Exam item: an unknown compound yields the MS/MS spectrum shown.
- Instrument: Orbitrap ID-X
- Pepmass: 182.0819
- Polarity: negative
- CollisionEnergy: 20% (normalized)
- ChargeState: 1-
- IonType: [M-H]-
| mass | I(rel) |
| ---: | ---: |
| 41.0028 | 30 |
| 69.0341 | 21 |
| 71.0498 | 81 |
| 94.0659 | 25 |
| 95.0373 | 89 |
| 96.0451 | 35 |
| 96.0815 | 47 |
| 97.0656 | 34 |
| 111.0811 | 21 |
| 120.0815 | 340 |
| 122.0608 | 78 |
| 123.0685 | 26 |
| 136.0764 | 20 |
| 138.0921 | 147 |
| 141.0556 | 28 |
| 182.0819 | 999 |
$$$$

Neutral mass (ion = [M-H]-): 182.0819 + 1.0073 = 183.0892 Da.
3 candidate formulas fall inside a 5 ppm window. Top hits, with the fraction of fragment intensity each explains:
C7H15F2NS -0.8 ppm, 5%
C9H13NO3 -2.0 ppm, 100%
C4H14ClN5O +2.7 ppm, 8%
A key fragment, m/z 120.0815, matches C8H10N- derived from C9H13NO3 and has no counterpart in C4H14ClN5O.
Formula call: C9H13NO3 | -2.0 ppm | RDBE 4
Fragment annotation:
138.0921 C8H12NO-, loss of carbon dioxide (CO2)
122.0608 C7H8NO-, loss of acetic acid (C2H4O2)
120.0815 C8H10N-, loss of CH2O3
95.0373 C5H5NO-, loss of C4H7O2
71.0498 C4H7O-, loss of C5H5NO2
Substructure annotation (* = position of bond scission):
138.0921 *CC(C)c1c(C)noc1C
122.0608 *C(C)c1c(C)noc1C
95.0373 *c1c(C)noc1C
71.0498 *C(=O)CC(*)C
Final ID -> Cc1noc(C)c1C(C)CC(=O)O | C9H13NO3
